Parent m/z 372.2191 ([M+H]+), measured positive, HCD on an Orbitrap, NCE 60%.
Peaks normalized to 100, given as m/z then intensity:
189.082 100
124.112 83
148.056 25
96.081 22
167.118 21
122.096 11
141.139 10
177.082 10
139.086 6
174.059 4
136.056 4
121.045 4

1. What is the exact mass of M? 371.2121
2. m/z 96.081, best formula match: C6H10N+
3. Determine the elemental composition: C20H26FN5O
4. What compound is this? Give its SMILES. Cc1nn(-c2ccc(F)cc2)cc1CNC(=O)NC1CCN2CCCCC12
